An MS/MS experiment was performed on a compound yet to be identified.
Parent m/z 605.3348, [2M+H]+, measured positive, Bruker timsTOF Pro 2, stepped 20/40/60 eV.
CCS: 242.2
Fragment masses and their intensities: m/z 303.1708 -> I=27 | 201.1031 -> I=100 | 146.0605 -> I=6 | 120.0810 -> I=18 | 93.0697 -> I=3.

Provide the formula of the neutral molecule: C17H22N2O3. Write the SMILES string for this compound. C#CCNC(=O)NCc1ccc(COC2CCOCC2)cc1. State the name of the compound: 1-({4-[(oxan-4-yloxy)methyl]phenyl}methyl)-3-(prop-2-yn-1-yl)urea.
